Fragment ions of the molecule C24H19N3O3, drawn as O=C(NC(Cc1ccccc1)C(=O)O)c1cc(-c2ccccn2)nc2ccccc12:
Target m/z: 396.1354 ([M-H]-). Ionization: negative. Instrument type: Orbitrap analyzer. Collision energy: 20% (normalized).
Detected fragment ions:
41.9979	4	CNO-
91.0543	17	C7H7-
205.0751	65
223.0856	25
233.0937	41
248.0808	4	C15H10N3O-
249.0645	3
260.0805	11	C16H10N3O-
261.0885	7	C16H11N3O-
273.1009	7	C18H13N2O-
352.1427	100	C23H18N3O-
396.1326	20	C24H18N3O3-
